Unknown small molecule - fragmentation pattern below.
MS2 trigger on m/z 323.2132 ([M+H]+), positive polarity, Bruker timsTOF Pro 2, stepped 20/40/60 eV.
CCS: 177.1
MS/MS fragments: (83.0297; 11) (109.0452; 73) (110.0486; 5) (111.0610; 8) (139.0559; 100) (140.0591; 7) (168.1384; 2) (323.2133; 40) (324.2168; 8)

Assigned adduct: [M+H]+. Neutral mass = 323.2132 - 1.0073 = 322.2059 Da.
Candidates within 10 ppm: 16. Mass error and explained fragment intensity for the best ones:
C18H27FN2O2 +0.8 ppm, 96%
C21H26N2O +4.4 ppm, 50%
C11H24F2N8O +5.6 ppm, 12%
C14H23FN8 +9.2 ppm, 44%
C21H26N2O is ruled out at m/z 109.0452, a fragment that C18H27FN2O2 explains as C7H6F+.
The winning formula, C18H27FN2O2, shows a +0.8 ppm deviation and RDBE 6.
Peak-by-peak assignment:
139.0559 C8H8FO+, loss of C10H20N2O
111.0610 C7H8F+, loss of C11H20N2O2
109.0452 C7H6F+, loss of C11H22N2O2; fluorobenzyl
83.0297 C5H4F+, loss of C13H24N2O2
Fragment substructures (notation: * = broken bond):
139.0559 *Cc1cc(F)ccc1OC
111.0610 *Cc1cc(F)ccc1*
109.0452 *Cc1cc(F)ccc1*
Answer: C18H27FN2O2, COc1ccc(F)cc1CNC1CCN(C(=O)C(C)(C)C)CC1
